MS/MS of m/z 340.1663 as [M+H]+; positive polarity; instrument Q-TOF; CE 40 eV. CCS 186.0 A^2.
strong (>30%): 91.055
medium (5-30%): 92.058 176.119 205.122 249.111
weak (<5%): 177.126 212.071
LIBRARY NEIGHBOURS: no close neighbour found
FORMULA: C19H21N3O3
FRAGMENTS: 249.111 C12H15N3O3+, 176.119 C10H14N3+, 91.055 C7H7+
SMILES: CC1CN(C(=O)c2ccc(OCc3ccccc3)cn2)CC(=O)N1C
